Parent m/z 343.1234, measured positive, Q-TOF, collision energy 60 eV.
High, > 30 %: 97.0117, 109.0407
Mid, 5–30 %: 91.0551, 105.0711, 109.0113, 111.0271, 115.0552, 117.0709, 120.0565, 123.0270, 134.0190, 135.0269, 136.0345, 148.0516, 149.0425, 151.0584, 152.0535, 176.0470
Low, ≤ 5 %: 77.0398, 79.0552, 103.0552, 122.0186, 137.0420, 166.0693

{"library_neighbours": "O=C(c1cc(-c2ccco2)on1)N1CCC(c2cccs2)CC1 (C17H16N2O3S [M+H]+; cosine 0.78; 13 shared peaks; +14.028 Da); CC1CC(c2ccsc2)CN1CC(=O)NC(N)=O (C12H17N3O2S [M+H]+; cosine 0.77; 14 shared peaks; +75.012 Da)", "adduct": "[M+H]+", "neutral_mass": "342.1150", "formula": "C17H18N4O2S", "precursor_ion": "C17H19N4O2S+", "fragments": "123.0270 C7H7S+; 109.0407 C5H5N2O+; 97.0117 C5H5S+", "smiles": "c1(C2CCN(C(=O)c3cc(-c4ccn(C)n4)on3)CC2)ccsc1"}
